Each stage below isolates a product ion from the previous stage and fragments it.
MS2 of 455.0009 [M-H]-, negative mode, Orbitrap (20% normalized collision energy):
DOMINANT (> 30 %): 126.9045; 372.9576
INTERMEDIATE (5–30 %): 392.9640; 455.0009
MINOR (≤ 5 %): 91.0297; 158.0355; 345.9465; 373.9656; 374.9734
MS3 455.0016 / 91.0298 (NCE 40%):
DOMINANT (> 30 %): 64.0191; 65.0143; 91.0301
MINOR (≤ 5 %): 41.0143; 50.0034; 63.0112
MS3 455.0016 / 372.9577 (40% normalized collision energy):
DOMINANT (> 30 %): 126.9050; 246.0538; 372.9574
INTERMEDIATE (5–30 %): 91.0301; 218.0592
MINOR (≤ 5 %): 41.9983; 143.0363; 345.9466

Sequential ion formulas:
C16H13FIN4O3-, minus C2H7FO2 gives C14H6IN4O-
Formula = C16H14FIN4O3
Smiles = O=C(NOCCO)c1ccc2cncn2c1Nc1ccc(I)cc1F
